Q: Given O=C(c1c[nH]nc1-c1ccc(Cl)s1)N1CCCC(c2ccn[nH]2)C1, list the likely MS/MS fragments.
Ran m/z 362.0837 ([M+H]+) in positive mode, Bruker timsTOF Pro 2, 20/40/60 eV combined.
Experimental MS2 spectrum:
81.045 4
83.061 6
123.092 9
135.092 7
150.103 3
152.119 100
154.972 3
155.968 11
174.997 5
178.098 19
183.962 14
210.973 69
362.084 57
